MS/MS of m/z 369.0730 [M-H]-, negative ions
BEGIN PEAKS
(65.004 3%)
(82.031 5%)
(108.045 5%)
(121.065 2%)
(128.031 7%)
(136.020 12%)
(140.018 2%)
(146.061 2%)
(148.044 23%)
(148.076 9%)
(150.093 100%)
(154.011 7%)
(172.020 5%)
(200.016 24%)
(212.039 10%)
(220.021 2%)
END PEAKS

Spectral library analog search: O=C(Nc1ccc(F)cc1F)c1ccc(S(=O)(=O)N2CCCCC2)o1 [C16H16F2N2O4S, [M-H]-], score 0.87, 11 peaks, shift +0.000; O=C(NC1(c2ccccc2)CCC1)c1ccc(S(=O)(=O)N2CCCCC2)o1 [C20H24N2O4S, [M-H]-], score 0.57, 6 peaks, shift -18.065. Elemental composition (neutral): C16H16F2N2O4S. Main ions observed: 200.016 C11H3FNO2-; 148.044 C5H10NO2S-; 136.020 C7H3FNO-. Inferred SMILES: O=C(Nc1cccc(F)c1F)c1ccc(S(=O)(=O)N2CCCCC2)o1. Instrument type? Bruker timsTOF Pro 2. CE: 40 eV. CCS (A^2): 181.1.
